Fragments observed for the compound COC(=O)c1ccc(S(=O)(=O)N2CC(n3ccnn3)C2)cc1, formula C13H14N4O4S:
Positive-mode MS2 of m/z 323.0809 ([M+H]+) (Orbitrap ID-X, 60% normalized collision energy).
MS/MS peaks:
[65.0383,59] | [75.0226,166] "C6H3+" | [77.0383,51] "C6H5+" | [79.0539,108] "C6H7+" | [93.0331,88] "C6H5O+" | [95.0488,255] "C6H7O+" | [103.0175,764] "C7H3O+" | [105.0444,82] | [111.0437,354] | [119.0125,57] "C7H3O2+" | [120.0203,307] | [121.0393,119] | [125.0593,78] | [135.0437,999] "C8H7O2+" | [153.0542,186] | [163.0498,395]
